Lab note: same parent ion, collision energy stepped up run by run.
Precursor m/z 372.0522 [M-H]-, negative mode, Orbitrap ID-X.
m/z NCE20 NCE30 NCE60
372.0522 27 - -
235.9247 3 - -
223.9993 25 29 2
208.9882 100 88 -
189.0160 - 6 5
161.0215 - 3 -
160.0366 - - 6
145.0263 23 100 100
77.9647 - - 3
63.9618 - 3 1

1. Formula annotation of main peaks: 145.0263 C7H4F3-
2. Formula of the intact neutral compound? C16H14F3NO4S
3. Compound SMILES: O=C(O)C(Cc1ccccc1)NS(=O)(=O)c1ccccc1C(F)(F)F
